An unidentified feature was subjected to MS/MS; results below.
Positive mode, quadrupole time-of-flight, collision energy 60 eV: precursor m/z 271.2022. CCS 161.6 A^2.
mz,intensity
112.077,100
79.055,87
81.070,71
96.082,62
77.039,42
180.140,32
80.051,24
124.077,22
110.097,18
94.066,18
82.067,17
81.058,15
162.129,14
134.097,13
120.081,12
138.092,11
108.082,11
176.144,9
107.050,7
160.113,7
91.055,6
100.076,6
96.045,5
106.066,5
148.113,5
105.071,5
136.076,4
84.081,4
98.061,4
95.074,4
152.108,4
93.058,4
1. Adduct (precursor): [M+H]+
2. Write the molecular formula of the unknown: C14H26N2O3
3. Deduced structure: COC1(CN2CCCC(O)(CC(N)=O)C2)CCCC1
